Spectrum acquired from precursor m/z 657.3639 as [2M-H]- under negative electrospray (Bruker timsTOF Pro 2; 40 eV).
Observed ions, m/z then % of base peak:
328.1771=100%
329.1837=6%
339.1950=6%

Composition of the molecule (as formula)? C17H23N5O2. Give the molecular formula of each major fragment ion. 328.1771 C17H22N5O2-.
